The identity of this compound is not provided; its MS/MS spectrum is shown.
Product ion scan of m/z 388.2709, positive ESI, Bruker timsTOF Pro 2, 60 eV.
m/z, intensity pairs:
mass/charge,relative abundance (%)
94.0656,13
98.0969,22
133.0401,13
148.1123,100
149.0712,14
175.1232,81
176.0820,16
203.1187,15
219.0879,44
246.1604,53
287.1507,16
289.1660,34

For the [M+H]+ case the neutral comes to 388.2709 - 1.0073 = 387.2636 Da.
Exam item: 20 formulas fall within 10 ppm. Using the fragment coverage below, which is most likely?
C21H33N5O2 +0.5 ppm, 100%
C16H34ClN9 +2.7 ppm, 81%
C19H32F3N5 +6.8 ppm, 93%
C16H31F2N9 -8.8 ppm, 75%
Scoring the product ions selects C21H33N5O2 (mass error +0.5 ppm, RDBE 8).
With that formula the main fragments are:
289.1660 C15H21N4O2+, loss of C6H13N
246.1604 C14H20N3O+, loss of C7H14N2O
219.0879 C10H11N4O2+, loss of C11H23N
175.1232 C11H15N2+, loss of C10H19N3O2
98.0969 C6H12N+, loss of C15H22N4O2
Candidate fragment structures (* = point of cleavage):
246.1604 *CCNC(=O)c1ccnc(N2CCCC(C)C2)c1
175.1232 *c1ccnc(N2CCCC(C)C2)c1
Output: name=N-{2-[(cyclohexylcarbamoyl)amino]ethyl}-2-(3-methylpiperidin-1-yl)pyridine-4-carboxamide; formula=C21H33N5O2; smiles=CC1CCCN(c2cc(C(=O)NCCNC(=O)NC3CCCCC3)ccn2)C1
